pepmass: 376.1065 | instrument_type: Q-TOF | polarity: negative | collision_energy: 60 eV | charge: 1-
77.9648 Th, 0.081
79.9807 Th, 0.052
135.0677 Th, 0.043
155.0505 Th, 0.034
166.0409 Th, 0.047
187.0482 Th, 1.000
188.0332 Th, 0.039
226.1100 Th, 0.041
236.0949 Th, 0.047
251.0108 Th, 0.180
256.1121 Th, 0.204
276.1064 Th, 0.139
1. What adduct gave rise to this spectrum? [M-H]-
2. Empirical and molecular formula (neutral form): C14H18F3N5O2S
3. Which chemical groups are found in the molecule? aniline nitrogen; sulfonamide; benzene ring; trifluoromethyl
4. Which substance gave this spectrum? 4-({[4-methyl-5-(propan-2-yl)-4H-1,2,4-triazol-3-yl]methyl}amino)-3-(trifluoromethyl)benzene-1-sulfonamide
5. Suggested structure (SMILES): CC(C)c1nnc(CNc2ccc(S(N)(=O)=O)cc2C(F)(F)F)n1C
